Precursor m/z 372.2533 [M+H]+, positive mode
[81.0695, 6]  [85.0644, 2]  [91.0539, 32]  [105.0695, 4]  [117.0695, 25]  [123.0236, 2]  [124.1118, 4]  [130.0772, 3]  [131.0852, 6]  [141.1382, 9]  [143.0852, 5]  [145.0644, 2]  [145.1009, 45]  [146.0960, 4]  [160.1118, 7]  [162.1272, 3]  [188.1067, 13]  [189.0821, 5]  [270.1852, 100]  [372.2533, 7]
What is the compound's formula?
C23H33NO3
Major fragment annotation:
270.1852 C18H24NO+, 188.1067 C12H14NO+, 145.1009 C11H13+, 117.0695 C9H9+, 91.0539 C7H7+
Calculate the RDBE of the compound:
8
SMILES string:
O=C(C1CCC(OCC2CCCO2)CC1)N1CCC(c2ccccc2)CC1
Instrument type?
Orbitrap ID-X
Energy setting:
stepped or merged NCE 20/30/60
